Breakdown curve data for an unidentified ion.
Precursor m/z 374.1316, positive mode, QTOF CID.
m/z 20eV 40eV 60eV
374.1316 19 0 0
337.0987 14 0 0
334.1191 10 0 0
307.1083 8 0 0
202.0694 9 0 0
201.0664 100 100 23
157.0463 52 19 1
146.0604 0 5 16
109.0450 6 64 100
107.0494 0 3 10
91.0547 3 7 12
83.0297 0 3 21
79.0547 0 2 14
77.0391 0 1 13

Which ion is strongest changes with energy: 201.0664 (C11H9N2O2+) at the low end, 109.0450 (C7H6F+) at the high end.
{"adduct": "[M+H]+", "fragments": "337.0987 C19H14FN2O3+, 334.1191 C19H16N3O3+, 201.0664 C11H9N2O2+, 157.0463 C8H7F2O+, 109.0450 C7H6F+, 91.0547 C7H7+, 79.0547 C6H7+, 77.0391 C6H5+", "formula": "C19H17F2N3O3", "smiles": "Cc1ccc(-n2[nH]c(C(=O)NCc3ccccc3OC(F)F)cc2=O)cc1"}
